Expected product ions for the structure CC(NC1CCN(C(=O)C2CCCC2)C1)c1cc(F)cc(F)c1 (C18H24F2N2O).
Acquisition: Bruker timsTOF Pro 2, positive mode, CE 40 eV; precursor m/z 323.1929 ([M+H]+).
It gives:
141.0517 : 100 C8H7F2+ / 87.0918 : 53 C4H11N2+ / 121.0452 : 31 C8H6F+ / 69.0700 : 22 C5H9+ / 70.0652 : 22 C4H8N+ / 101.0390 : 18 C8H5+ / 183.1496 : 4 C10H19N2O+ / 97.0649 : 4 C6H9O+ / 227.1355 : 2 C12H17F2N2+ / 166.1233 : 2 C10H16NO+ / 75.0227 : 2 C6H3+
